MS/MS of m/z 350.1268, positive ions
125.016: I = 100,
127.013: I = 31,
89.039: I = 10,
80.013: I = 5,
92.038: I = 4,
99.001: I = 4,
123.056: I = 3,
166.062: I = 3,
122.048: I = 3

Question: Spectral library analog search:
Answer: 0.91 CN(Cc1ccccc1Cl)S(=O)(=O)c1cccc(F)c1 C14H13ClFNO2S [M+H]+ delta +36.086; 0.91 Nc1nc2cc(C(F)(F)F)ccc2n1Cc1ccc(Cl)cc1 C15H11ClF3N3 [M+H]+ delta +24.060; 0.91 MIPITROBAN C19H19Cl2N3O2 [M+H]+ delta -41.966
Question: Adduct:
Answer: [M+H]+
Question: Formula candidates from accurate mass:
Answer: C17H20ClN3O3 (+0.6 ppm), C16H20N3O4P (+1.1 ppm), C15H25ClNO4P (-4.2 ppm), C13H16ClN9O (+8.3 ppm); 80 CHNOPSFCl formulas within 10 ppm
Question: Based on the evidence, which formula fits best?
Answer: C17H20ClN3O3
Question: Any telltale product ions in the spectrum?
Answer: 125.016 = chlorobenzyl
Question: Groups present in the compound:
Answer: amide, methoxy, benzene ring, aryl chloride
Question: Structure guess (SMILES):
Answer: C(=O)(NC(C)Cc1cccc(Cl)c1)c1ccc(=O)n(CCOC)n1
Question: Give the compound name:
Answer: N-[1-(3-chlorophenyl)propan-2-yl]-1-(2-methoxyethyl)-6-oxo-1,6-dihydropyridazine-3-carboxamide
Question: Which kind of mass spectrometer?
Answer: Bruker timsTOF Pro 2
Question: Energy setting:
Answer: 60 eV
Question: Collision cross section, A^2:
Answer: 176.9
